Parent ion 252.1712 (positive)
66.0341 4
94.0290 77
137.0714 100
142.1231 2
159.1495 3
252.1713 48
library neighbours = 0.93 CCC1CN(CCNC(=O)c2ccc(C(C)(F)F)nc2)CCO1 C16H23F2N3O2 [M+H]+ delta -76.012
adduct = [M+H]+
formula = C13H21N3O2
precursor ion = C13H22N3O2+
smiles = CC1(C)COCCN1CCNC(=O)c1ccc[nH]1
instrument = Bruker timsTOF Pro 2
collision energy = stepped 20/40/60 eV
ccs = 156.5
